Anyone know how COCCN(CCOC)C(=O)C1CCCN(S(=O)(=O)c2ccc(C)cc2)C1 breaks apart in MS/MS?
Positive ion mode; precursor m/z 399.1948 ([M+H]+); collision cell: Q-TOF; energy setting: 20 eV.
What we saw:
| m/z | rel. int. |
|---|---|
| 102.0919 | 82 |
| 134.1181 | 999 |
| 184.0432 | 30 |
| 238.0903 | 332 |
| 266.0848 | 169 |
| 367.1691 | 867 |
| 369.1688 | 77 |
| 399.1956 | 908 |
CCS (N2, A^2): 192.5
